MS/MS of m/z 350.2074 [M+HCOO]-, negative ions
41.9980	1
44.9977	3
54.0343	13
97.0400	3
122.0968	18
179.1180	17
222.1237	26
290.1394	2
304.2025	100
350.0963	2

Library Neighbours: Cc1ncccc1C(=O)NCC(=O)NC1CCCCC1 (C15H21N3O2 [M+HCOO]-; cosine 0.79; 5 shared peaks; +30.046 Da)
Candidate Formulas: C12H28ClN7 (-0.9 ppm), C10H24FN9O (+1.4 ppm), C17H27N3O2 (-3.7 ppm); 4 CHNOPSFCl formulas within 5 ppm
Formula: C17H27N3O2
Fragments: 304.2025 C17H26N3O2-, 222.1237 C11H16N3O2-, 179.1180 C10H15N2O-
Smiles: C1(n2c(=O)cc(NC)n(C3CCCCC3)c2=O)CCCCC1
Instrument: Orbitrap ID-X
Collision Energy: merged NCE 20/30/60
